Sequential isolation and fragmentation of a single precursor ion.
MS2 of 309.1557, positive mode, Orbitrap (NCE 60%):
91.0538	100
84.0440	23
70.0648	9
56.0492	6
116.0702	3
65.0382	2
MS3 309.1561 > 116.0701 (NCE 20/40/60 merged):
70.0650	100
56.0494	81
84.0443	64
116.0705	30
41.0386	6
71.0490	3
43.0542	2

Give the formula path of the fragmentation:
C14H21N4O4+ -(C9H11N3O2)-> C5H10NO2+
Ionization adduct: [M+H]+
Molecular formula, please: C14H20N4O4
What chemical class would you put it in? Benzyloxycarbonyls
Annotated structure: NC(N)=NCCCC(NC(=O)OCc1ccccc1)C(=O)O
